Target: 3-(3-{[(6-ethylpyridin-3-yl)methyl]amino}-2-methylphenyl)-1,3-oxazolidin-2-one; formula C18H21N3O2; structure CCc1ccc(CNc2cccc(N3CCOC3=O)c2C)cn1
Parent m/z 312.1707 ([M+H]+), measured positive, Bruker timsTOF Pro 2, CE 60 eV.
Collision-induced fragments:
Strong: 106.066 [C7H8N+]
Medium: 121.089 [C8H11N+] / 77.039 [C6H5+] / 79.055 / 120.081 [C8H10N+]
Weak: 93.058 [C6H7N+] / 91.055 [C7H7+] / 108.081 [C7H10N+] / 119.073 [C8H9N+]
Collision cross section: 166.4
